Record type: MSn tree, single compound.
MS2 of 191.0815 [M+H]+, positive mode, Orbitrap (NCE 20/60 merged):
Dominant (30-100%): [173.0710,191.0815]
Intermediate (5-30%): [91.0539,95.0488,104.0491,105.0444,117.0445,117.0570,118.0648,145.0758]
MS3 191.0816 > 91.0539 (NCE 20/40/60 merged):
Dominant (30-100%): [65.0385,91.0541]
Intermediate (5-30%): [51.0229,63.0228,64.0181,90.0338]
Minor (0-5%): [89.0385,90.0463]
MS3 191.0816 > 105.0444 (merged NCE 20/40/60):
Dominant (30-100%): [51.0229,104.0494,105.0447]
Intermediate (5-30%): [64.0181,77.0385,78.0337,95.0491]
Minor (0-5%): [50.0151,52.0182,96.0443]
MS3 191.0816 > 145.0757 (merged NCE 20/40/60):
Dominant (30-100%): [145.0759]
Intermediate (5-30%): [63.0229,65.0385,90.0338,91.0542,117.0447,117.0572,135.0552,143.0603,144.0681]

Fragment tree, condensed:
C10H11N2O2+ -(CH2O2)-> C9H9N2+
formula	C10H10N2O2
smiles	Cc1cc(C)n2ccc(C(=O)O)c2n1
